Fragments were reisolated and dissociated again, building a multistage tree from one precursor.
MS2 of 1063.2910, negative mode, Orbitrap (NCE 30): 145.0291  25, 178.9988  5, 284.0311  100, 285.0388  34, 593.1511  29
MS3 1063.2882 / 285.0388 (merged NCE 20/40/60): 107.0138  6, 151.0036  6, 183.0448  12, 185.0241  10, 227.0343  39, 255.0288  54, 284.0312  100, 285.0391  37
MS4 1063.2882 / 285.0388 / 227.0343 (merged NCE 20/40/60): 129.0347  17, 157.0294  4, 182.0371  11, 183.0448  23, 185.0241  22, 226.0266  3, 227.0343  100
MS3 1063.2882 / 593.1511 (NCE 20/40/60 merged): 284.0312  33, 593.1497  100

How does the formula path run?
C48H55O27-, minus C21H26O12 gives C27H29O15-
Q: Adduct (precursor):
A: [M-H]-
Q: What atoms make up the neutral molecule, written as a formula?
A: C48H56O27
Q: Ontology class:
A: Flavonoids / Flavonoid glycosides
Q: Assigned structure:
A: CC1OC(OC2C(Oc3c(-c4ccc(O)cc4)oc4cc(OC5OC(CO)C(O)C(OC6OC(CO)C(O)C(O)C6O)C5OC(=O)C=Cc5ccc(O)cc5)cc(O)c4c3=O)OC(CO)C(O)C2O)C(O)C(O)C1O
